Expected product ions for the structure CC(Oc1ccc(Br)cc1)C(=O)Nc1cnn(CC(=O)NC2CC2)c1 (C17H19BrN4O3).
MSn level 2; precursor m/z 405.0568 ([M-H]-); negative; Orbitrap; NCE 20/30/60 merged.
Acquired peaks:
**STRONG** 78.918 [Br-]	333.036 [C14H14BrN4O-]	170.945 [C6H4BrO-]
**MEDIUM** 234.975	249.999 [C10H9BrN3-]	222.988	268.948
**WEAK** 405.057 [C17H18BrN4O3-]
